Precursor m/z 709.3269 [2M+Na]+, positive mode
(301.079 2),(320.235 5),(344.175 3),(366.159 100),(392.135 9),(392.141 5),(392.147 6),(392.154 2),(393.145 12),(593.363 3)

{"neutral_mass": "343.1696", "formula": "C19H22FN3O2", "precursor_ion": "C38H44F2N6NaO4+", "instrument": "Bruker timsTOF Pro 2", "collision_energy": "20/40/60 eV combined", "ccs": "268.6"}
